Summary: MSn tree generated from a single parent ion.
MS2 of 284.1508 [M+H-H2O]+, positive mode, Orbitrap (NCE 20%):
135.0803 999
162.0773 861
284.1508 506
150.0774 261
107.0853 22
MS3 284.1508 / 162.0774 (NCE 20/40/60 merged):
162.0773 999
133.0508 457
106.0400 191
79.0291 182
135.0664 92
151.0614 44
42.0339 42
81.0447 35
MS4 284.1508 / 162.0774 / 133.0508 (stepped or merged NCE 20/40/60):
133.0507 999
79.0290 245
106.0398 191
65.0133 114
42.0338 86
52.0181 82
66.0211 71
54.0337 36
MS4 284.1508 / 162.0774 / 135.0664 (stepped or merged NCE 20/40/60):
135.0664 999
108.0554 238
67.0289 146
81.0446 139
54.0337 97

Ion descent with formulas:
C15H18N5O+, minus C8H10O gives C7H8N5+, minus CH3N gives C6H5N4+
C15H18N5O+, minus C8H10O gives C7H8N5+, minus CHN gives C6H7N4+
Question: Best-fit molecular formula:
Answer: C15H19N5O2
Question: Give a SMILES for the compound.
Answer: C(O)(CCNc1ncnc2c1ncn2C)c1cc(C)oc1C
